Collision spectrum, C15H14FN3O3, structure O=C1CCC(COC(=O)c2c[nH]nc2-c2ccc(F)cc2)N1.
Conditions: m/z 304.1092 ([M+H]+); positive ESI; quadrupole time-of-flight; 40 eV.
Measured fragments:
98.0603 (7)(C5H8NO+)  133.0458 (3)  134.0405 (13)  162.0357 (32)  189.0466 (100)(C10H6FN2O+)
CCS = 163.3
